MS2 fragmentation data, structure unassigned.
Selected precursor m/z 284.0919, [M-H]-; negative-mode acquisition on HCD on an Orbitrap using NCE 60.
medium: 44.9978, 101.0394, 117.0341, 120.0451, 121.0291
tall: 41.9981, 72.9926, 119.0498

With [M-H]- as the ion type, we get M = 284.0919 + 1.0073 = 285.0992.
Entry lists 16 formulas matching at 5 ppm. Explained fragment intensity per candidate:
C10H16N5O3P +0.4 ppm, 100%
C9H12FN7O3 +2.1 ppm, 100%
C16H15NO4 -3.3 ppm, 100%
C7H17FN5O4P -3.7 ppm, 93%
Equal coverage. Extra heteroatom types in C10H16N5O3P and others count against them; C16H15NO4 stands (-3.3 ppm, RDBE 10).
Breaking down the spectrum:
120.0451 C7H6NO-, loss of C9H8O3
119.0498 C8H7O-, loss of C8H7NO3
117.0341 C8H5O-, loss of C8H9NO3
101.0394 C8H5-, loss of C8H9NO4
72.9926 C2HO3-, loss of C14H13NO
44.9978 CHO2-, loss of C15H13NO2
41.9981 CNO-, loss of C15H14O3; cyanate
Rough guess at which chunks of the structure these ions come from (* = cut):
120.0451 *NC(=O)c1ccccc1
119.0498 *C(O)C(*)c1ccccc1
117.0341 *C(O)C(*)c1ccccc1
72.9926 *C(O)C(=O)O
Solution: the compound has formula C16H15NO4 and SMILES c1ccc(C(=O)NC(c2ccccc2)C(O)C(=O)O)cc1.
Which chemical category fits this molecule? Benzene and substituted derivatives / Benzoic acids and derivatives
